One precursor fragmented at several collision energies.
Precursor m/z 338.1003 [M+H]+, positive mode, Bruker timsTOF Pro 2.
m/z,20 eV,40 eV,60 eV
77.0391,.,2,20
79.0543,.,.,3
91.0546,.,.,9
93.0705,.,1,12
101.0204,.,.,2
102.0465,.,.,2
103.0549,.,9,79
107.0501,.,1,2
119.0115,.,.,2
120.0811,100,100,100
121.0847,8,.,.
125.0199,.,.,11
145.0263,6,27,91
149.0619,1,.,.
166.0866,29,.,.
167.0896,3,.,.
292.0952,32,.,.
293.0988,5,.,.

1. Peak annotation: 292.0952 C16H13F3NO+, 166.0866 C9H12NO2+, 145.0263 C7H4F3+, 125.0199 C7H3F2+, 120.0811 C8H10N+, 77.0391 C6H5+
2. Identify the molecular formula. C17H14F3NO3
3. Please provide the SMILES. O=C(Cc1cc(F)c(F)cc1F)NC(Cc1ccccc1)C(=O)O
